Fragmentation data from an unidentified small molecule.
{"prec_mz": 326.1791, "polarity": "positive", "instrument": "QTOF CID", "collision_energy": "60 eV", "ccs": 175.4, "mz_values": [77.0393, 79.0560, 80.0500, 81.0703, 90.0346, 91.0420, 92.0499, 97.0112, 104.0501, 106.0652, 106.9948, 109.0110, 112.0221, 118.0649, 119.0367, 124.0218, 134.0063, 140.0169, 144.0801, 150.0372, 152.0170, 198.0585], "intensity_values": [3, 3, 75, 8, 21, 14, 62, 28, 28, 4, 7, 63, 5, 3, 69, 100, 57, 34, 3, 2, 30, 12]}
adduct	[M+H]+
neutral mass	325.1712
formula	C17H27NO3S
rdbe	5
groups	aniline nitrogen; benzene ring
smiles	CCS(=O)(=O)c1ccccc1NCC1CCOC1C(C)(C)C
